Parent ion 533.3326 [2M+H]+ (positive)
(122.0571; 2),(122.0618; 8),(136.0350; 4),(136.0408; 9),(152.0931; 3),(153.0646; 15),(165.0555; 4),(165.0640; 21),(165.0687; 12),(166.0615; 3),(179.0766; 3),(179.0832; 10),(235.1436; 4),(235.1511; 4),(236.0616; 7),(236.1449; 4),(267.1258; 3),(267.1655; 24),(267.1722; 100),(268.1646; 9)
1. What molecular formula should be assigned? C14H22N2O3
2. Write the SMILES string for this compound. COC(CNC(=O)c1ccn(C)c(=O)c1)C(C)(C)C
3. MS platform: Bruker timsTOF Pro 2
4. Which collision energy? 40 eV
5. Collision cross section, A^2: 239.4
